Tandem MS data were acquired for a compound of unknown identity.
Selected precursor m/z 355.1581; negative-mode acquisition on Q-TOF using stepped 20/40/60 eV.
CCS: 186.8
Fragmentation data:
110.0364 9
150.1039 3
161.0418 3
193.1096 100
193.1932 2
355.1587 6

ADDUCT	[M-H]-
FORMULA	C19H21FN4O2
NAME	5-{1-[4-(3-fluorophenyl)but-3-enoyl]piperidin-2-yl}-1H-pyrazole-4-carboxamide
SMILES	C1CCC(c2[nH]ncc2C(N)=O)N(C(=O)CC=Cc2cccc(F)c2)C1
